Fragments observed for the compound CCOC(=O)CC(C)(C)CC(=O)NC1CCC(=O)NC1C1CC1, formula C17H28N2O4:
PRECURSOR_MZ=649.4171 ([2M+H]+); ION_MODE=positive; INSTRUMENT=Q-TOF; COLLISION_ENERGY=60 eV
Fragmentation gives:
138.092 ... 100 C8H12NO+
171.102 ... 76 C9H15O3+
143.071 ... 62 C7H11O3+
262.144 ... 41 C15H20NO3+
279.171 ... 33 C15H23N2O3+
115.076 ... 24 C6H11O2+
121.066 ... 22 C8H9O+
155.119 ... 21 C8H15N2O+
143.107 ... 20 C8H15O2+
93.071 ... 10 C7H9+
142.086 ... 10 C7H12NO2+
234.149 ... 10 C14H20NO2+
